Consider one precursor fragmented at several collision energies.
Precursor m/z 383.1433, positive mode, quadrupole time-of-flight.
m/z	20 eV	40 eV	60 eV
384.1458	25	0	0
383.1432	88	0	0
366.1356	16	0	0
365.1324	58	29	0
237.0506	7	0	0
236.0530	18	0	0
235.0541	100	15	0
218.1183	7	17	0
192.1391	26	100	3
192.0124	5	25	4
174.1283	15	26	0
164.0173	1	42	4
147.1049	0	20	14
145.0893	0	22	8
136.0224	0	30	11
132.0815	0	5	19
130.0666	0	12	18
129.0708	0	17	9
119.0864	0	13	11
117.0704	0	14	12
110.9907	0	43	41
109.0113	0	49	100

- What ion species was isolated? [M+H]+
- For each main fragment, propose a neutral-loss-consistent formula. 365.1324 C21H21N2O2S+; 218.1183 C13H16NO2+; 192.1391 C12H18NO+; 192.0124 C9H6NO2S+; 174.1283 C12H16N+; 164.0173 C8H6NOS+; 147.1049 C10H13N+; 145.0893 C10H11N+
- Top-ranked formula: C21H22N2O3S
- Proposed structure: CCc1ccc(C2CN(C(=O)Cc3coc(-c4cccs4)n3)CCO2)cc1
